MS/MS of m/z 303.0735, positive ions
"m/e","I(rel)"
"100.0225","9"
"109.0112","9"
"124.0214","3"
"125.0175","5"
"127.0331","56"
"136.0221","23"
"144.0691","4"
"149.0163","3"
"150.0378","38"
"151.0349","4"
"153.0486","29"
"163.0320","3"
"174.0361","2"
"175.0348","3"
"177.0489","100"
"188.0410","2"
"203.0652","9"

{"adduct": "[M+H]+", "formula": "C14H14N4S2", "precursor_ion": "C14H15N4S2+", "rdbe": "10", "groups": "benzene ring; piperazine; thiazole", "smiles": "c1ccc2sc(N3CCN(c4nccs4)CC3)nc2c1", "instrument": "Bruker timsTOF Pro 2", "collision_energy": "40 eV", "ccs": "237.4"}
